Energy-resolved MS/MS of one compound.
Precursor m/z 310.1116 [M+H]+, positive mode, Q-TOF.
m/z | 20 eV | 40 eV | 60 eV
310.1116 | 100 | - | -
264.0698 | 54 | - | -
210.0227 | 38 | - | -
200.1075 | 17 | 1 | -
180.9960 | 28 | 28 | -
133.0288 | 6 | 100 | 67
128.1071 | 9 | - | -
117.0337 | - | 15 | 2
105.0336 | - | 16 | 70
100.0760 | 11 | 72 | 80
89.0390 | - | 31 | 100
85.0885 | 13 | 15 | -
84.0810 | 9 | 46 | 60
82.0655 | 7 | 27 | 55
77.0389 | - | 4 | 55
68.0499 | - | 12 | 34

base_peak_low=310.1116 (C15H20NO4S+); base_peak_high=89.0390 (C7H5+)
1. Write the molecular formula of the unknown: C15H19NO4S
2. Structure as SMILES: CCOC1CCN(S(=O)(=O)c2cc3ccccc3o2)CC1
3. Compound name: 1-(1-benzofuran-2-sulfonyl)-4-ethoxypiperidine
